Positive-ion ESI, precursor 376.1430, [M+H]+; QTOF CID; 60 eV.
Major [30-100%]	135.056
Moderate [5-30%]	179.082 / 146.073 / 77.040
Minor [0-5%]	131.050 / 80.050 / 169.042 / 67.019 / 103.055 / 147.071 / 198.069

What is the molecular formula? C19H22ClN3O3. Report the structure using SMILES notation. COc1cc2c(cc1Cl)CN(C(=O)c1n[nH]c3c1CC(C)OC3C)CC2.
